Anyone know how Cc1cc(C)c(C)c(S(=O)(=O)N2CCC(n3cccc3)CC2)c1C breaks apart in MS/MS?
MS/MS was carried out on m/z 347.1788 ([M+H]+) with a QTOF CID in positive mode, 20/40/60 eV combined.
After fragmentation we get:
82.067 7 C5H8N+
91.055 8 C7H7+
105.071 18 C8H9+
115.055 4 C9H7+
117.071 6 C9H9+
118.078 5 C9H10+
131.086 3 C10H11+
133.102 100 C10H13+
149.108 3 C9H13N2+
150.116 3 C9H14N2+
280.137 16 C15H22NO2S+
347.179 42 C19H27N2O2S+
Ion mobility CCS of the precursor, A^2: 185.7
